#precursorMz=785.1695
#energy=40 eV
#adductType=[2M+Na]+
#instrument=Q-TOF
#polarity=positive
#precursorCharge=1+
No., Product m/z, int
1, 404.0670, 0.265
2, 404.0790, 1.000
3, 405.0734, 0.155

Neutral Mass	381.0896
Formula	C18H15N5O3S
Fragments	404.0790 C18H15N5NaO3S+
